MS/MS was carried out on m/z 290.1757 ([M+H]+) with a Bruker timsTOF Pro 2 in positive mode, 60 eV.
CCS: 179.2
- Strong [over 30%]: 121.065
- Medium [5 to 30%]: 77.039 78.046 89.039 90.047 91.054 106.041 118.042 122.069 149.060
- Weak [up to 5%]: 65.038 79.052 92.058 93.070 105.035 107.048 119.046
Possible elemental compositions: C14H24FNO4 (-1.8 ppm), C17H23NO3 (+2.2 ppm), C15H25F2NS (+2.9 ppm), C7H21F2N7O3 (+3.6 ppm); 11 CHNOPSFCl formulas within 10 ppm
What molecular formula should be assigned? C17H23NO3
Major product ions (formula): 121.065 C8H9O+, 91.054 C7H7+, 90.047 C7H6+
Which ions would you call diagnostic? 91.054 = benzyl/tropylium, 77.039 = phenyl
Inferred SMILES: COC(=O)c1ccc(CNC(=O)CC2CCCCC2)cc1
Can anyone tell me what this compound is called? methyl 4-[(2-cyclohexylacetamido)methyl]benzoate
